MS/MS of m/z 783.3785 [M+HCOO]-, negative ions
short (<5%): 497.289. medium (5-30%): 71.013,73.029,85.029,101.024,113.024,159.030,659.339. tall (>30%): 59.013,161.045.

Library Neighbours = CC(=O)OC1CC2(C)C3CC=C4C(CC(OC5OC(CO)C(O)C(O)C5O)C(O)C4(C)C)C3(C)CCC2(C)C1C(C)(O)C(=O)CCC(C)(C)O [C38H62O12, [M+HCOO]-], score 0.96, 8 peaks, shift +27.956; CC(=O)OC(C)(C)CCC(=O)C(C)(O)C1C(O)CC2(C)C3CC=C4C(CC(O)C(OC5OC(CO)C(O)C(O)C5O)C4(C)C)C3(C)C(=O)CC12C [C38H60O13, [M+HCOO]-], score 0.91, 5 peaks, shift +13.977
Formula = C38H58O14
Diagnostic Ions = 113.024 = hexuronic-acid or hexose ring fragment, 59.013 = acetate or sugar cross-ring ion
Np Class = Terpenoids / Steroids
Groups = ester, lactone, alcohol, methoxy, glycoside, steroid-type tetracycle
Name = Urechitoxin
Smiles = COC1CC(OC2CCC3(C)C(CCC4C3CCC3(C)C(C5=CC(=O)OC5)C(OC(C)=O)CC43O)C2)OC(C)C1OC1OC(CO)C(O)C(O)C1O
Instrument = Orbitrap ID-X
Collision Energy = merged NCE 20/30/60
